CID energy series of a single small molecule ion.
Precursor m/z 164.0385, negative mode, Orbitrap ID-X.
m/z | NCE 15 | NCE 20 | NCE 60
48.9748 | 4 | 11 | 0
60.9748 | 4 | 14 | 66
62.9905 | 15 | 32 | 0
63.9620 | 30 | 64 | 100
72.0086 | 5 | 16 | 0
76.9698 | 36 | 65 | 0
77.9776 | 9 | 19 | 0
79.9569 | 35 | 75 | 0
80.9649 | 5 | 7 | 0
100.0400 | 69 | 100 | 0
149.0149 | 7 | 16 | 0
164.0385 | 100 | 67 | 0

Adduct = [M-H]-
Formula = C5H11NO3S
Np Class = Amino acids and Peptides > Small peptides > Aminoacids
Smiles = C[S+]([O-])CCC(N)C(=O)O
